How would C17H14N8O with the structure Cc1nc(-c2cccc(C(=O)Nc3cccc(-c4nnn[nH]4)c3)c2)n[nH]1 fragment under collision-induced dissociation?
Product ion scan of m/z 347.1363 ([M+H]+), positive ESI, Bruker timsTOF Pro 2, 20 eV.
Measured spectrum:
(132.045, 7)
(160.087, 7)
(186.067, 57)
(291.125, 24)
(319.131, 100)
(347.137, 7)
CCS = 178.7
